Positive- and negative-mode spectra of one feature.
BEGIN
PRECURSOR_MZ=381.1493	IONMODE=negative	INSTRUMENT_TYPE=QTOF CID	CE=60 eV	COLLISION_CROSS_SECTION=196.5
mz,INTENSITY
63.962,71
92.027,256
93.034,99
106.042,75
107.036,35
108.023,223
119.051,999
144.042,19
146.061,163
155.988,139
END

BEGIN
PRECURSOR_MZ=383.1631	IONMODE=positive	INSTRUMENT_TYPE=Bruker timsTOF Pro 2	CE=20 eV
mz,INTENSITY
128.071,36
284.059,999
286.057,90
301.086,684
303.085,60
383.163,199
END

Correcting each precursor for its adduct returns 382.1566 from 381.1493 as [M-H]-, 382.1558 from 383.1631 as [M+H]+.
- Which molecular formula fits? C18H26N2O5S
- Fragment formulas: from the [M-H]- precursor, 155.988 C6H4O3S-; 146.061 C9H8NO-; 119.051 C8H7O-; 108.023 C6H4O2-; 92.027 C6H4O-
- Elucidated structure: C1CN(C(=O)COc2ccc(S(=O)(=O)NC3CCCCC3)cc2)CCO1
- Library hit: N-cyclohexyl-4-[2-(morpholin-4-yl)-2-oxoethoxy]benzene-1-sulfonamide
